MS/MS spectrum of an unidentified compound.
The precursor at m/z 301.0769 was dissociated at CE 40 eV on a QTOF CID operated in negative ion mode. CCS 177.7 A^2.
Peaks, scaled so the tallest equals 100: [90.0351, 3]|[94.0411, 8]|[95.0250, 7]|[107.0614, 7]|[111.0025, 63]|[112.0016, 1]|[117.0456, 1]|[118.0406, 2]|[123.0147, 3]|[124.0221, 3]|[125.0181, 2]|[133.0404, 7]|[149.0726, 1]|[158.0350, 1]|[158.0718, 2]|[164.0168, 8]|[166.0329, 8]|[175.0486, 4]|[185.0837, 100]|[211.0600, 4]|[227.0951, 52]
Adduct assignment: [M-H]-. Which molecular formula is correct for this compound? C14H14N4O2S. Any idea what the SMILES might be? C(C)(=O)Nc1cccc(NC(=O)CSc2ncccn2)c1. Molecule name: N-(3-acetamidophenyl)-2-(pyrimidin-2-ylsulfanyl)acetamide.
